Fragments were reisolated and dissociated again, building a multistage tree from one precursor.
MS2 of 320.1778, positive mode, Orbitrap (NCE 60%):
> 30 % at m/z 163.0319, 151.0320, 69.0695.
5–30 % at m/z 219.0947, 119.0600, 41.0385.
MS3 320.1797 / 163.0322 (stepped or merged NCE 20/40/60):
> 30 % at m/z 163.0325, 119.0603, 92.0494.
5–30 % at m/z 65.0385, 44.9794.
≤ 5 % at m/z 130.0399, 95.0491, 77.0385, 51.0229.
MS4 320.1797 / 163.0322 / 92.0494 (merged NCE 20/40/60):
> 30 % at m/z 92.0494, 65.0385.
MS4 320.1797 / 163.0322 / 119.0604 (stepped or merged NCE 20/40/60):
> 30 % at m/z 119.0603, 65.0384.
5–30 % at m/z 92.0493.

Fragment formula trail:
C17H26N3OS+, minus C9H19NO gives C8H7N2S+, minus C2HNS gives C6H6N+
C17H26N3OS+, minus C9H19NO gives C8H7N2S+, minus CS gives C7H7N2+
Adduct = [M+H]+
Formula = C17H25N3OS
Smiles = CCCCC(=O)NC(=S)Nc1ccccc1N1CCCCC1
Name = N-pentanoyl-N'-[2-(1-piperidinyl)phenyl]thiourea
